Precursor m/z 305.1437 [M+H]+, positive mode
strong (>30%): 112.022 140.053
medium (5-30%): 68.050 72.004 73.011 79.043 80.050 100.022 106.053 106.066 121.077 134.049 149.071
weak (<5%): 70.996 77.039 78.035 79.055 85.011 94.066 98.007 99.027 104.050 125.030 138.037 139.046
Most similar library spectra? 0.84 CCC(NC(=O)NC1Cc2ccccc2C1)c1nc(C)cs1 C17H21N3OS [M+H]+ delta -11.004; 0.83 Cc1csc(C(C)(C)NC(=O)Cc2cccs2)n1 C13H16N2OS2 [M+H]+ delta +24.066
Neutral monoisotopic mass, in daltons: 304.1358
Formulas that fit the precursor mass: C15H20N4OS (+2.1 ppm), C13H25N2O2PS (-3.3 ppm), C14H24O5S (+6.5 ppm); 32 CHNOPSFCl formulas within 10 ppm
Elemental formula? C15H20N4OS
Note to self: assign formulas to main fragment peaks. 140.053 C7H10NS+, 121.077 C7H9N2+, 112.022 C5H6NS+, 106.066 C7H8N+, 100.022 C4H6NS+
Structure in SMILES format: CCC(NC(=O)NC(C)c1ccncc1)c1nc(C)cs1
Can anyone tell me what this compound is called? 3-[1-(4-methyl-1,3-thiazol-2-yl)propyl]-1-[1-(pyridin-4-yl)ethyl]urea
Which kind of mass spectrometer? Bruker timsTOF Pro 2
CE: 60 eV
CCS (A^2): 171.1
